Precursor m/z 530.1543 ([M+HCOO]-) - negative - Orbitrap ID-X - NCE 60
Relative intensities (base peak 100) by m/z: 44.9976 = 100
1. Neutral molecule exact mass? 485.1562
2. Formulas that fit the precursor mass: C25H22F3N3O4 (-0.3 ppm), C19H30ClF2N3O5S (-0.4 ppm), C14H25ClFN9O7 (+2.4 ppm); 166 CHNOPSFCl formulas within 5 ppm
3. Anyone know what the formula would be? C25H22F3N3O4
4. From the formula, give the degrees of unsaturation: 15
5. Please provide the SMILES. c12ncccc1n(Cc1cccc(C(F)(F)F)c1)c(=O)n(CCc1ccc(OC)c(OC)c1)c2=O
